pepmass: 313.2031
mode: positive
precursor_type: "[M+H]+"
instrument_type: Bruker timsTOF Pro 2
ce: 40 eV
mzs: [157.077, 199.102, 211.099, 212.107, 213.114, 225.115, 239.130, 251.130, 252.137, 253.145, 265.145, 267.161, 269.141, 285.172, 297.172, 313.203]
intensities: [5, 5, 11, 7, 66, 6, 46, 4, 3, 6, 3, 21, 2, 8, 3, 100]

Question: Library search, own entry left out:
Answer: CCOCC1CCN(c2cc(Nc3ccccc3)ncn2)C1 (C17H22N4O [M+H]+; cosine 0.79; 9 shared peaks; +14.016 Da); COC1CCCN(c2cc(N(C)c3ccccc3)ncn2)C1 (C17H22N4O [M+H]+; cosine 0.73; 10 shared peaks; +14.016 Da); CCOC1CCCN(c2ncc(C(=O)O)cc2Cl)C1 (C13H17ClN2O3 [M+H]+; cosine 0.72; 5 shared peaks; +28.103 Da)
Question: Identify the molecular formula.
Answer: C18H24N4O
Question: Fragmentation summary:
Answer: 267.161 C16H19N4+; 239.130 C14H15N4+; 213.114 C12H13N4+
Question: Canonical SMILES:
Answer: CCOCC1CCN(c2cc(N(C)c3ccccc3)ncn2)C1
